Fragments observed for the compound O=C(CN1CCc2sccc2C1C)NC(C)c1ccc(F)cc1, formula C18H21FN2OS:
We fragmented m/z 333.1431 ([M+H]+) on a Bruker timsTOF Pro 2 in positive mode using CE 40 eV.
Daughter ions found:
77.0390 26 C6H5+
87.0557 102 C3H7N2O+
103.0545 157 C8H7+
111.0264 24 C6H7S+
123.0609 999 C8H8F+
137.0423 99 C8H9S+
166.0691 40
Collision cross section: 182.4
